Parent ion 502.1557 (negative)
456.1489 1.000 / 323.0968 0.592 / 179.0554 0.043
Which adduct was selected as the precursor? [M+HCOO]-. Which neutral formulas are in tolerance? C20H27NO11 (-2.0 ppm), C14H26ClF2N9O2S (-2.6 ppm), C22H29F2NO3S2 (+3.9 ppm); 117 CHNOPSFCl formulas within 5 ppm. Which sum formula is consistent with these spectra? C20H27NO11. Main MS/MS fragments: 456.1489 C20H26NO11-; 323.0968 C12H19O10-; 179.0554 C6H11O6-. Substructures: alcohol, nitrile, glycoside, benzene ring. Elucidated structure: OC1C(O)C(CO)OC(OCC2OC(OC(C#N)c3ccccc3)C(O)C(O)C2O)C1O. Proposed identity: amygdalin. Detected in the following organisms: Prunus armeniaca, Prunus persica and 15 more. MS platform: Orbitrap ID-X. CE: NCE 15%.
